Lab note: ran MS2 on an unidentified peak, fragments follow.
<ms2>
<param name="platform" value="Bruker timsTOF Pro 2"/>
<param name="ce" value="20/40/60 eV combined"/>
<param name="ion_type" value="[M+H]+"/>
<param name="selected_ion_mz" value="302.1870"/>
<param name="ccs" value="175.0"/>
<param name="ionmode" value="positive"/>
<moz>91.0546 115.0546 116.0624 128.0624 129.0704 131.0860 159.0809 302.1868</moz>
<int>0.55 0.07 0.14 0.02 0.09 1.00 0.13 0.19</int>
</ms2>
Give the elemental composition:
C17H23N3O2
Rings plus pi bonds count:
8
Elucidated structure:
Cc1ccccc1C1(C(=O)N2CCN(CC(N)=O)CC2)CC1
